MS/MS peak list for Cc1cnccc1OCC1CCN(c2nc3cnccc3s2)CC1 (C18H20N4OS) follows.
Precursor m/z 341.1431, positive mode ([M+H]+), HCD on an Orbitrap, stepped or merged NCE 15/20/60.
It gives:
• 69.070:2% "C5H9+"
• 79.054:2% "C6H7+"
• 81.069:4% "C6H9+"
• 110.060:3% "C6H8NO+"
• 152.027:4% "C6H6N3S+"
• 164.027:23% "C7H6N3S+"
• 178.043:6% "C8H8N3S+"
• 190.043:3% "C9H8N3S+"
• 204.059:4% "C10H10N3S+"
• 232.090:100% "C12H14N3S+"
• 341.143:11% "C18H21N4OS+"
